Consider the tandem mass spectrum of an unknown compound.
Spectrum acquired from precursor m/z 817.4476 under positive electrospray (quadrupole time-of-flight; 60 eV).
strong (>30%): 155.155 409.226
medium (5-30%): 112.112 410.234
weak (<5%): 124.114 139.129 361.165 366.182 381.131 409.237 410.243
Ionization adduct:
[2M+H]+
Annotate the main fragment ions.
409.226 C20H33N4O3S+, 155.155 C9H19N2+, 112.112 C7H14N+
Give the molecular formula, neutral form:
C20H32N4O3S
Detected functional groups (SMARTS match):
tertiary amine; sulfonamide; urea; benzene ring; piperidine; pyrrolidine
Output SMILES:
CC(NC(=O)N1CCCC12CCN(C)CC2)c1cccc(S(=O)(=O)N(C)C)c1
